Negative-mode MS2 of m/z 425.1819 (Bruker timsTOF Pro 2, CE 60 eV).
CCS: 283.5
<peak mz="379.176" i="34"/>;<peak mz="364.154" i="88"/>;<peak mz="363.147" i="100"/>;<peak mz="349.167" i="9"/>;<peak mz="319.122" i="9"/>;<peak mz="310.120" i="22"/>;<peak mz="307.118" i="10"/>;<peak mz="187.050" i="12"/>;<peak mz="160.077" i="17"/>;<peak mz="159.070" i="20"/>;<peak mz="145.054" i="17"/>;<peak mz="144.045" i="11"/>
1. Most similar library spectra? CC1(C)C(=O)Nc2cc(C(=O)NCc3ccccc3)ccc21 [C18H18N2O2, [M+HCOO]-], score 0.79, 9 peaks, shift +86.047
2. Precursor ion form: [M+HCOO]-
3. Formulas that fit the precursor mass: C21H24N4O3 (-3.0 ppm), C15H28F4O6 (+3.9 ppm), C16H24N6O5 (+7.6 ppm); 71 CHNOPSFCl formulas within 10 ppm
4. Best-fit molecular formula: C21H24N4O3
5. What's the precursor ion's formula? C22H25N4O5-
6. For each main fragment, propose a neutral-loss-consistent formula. 379.176 C21H23N4O3-; 363.147 C20H19N4O3-; 310.120 C17H16N3O3-
7. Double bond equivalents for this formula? 12
8. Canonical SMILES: CC1(C)C(=O)Nc2cc(C(=O)NCc3cccc(N4CCOCC4)n3)ccc21
9. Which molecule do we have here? 3,3-dimethyl-N-{[6-(morpholin-4-yl)pyridin-2-yl]methyl}-2-oxo-2,3-dihydro-1H-indole-6-carboxamide
